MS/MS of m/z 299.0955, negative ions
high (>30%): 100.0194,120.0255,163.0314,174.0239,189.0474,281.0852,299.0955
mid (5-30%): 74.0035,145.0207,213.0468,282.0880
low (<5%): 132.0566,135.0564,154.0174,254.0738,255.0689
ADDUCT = [M-H]-
FORMULA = C15H13FN4O2
FRAGMENTS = 281.0852 C15H10FN4O-; 174.0239 C9H3FN2O-; 120.0255 C7H3FN-
NEUTRAL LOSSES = H2O (water) to 281.0852
RDBE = 11
SMILES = N#Cc1cc(C(=O)NC2CC(O)C2n2cccn2)ccc1F
INSTRUMENT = Bruker timsTOF Pro 2
COLLISION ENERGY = stepped 20/40/60 eV
CCS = 166.5
